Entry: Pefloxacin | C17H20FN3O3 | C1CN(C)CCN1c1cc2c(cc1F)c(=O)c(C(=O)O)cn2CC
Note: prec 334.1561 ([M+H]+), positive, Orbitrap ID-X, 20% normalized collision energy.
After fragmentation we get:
- high (>30%): 290.1657 [C16H21FN3O+] 334.1555 [C17H21FN3O3+]
- mid (5-30%): 233.1078
